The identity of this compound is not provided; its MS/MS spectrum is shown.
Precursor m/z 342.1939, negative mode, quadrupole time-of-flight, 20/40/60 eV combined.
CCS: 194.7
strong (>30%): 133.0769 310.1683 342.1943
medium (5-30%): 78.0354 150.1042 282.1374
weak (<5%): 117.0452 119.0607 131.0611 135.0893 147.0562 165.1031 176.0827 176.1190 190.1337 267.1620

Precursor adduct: [M-H]-. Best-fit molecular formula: C18H25N5O2. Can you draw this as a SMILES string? COCCN(Cc1cccnc1)C(=O)Nc1cnc(C(C)(C)C)nc1.
